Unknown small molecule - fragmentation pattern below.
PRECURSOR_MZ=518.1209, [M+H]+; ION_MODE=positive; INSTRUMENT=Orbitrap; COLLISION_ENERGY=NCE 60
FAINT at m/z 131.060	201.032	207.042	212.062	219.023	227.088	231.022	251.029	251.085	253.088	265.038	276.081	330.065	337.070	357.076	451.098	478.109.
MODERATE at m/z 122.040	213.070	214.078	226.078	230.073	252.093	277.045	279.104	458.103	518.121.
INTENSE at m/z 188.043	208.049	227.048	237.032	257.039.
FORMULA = C25H14F7N5
NAME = Tegobuvir
SMILES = Fc1ccccc1-c1nc2ccn(Cc3ccc(-c4ccc(C(F)(F)F)cc4C(F)(F)F)nn3)cc-2n1
